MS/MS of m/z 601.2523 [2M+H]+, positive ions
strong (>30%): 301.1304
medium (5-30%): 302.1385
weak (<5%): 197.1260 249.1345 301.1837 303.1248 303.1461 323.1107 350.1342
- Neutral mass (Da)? 300.1222
- Elemental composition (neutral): C15H16N4O3
- Identify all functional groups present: amide; lactam; methoxy; benzene ring; pyrazole
- Structure, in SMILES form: COc1ccc(N2CC(C(=O)Nc3cn[nH]c3)CC2=O)cc1
- Can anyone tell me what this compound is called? 1-(4-methoxyphenyl)-5-oxo-N-(1H-pyrazol-4-yl)pyrrolidine-3-carboxamide
- Instrument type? Bruker timsTOF Pro 2
- CE: 20 eV
- CCS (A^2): 247.5
